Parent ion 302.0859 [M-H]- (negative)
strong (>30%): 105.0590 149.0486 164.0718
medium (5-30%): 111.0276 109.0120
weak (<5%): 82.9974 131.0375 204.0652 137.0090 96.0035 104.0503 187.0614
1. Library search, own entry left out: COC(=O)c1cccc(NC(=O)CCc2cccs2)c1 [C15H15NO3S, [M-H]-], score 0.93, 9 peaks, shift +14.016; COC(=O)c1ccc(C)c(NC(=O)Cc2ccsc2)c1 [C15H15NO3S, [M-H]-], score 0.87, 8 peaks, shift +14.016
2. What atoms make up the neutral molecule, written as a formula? C16H17NO3S
3. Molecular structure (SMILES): COC(=O)c1ccc(C)c(NC(=O)CCc2cccs2)c1
4. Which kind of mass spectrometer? Bruker timsTOF Pro 2
5. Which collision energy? 40 eV
6. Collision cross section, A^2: 177.9
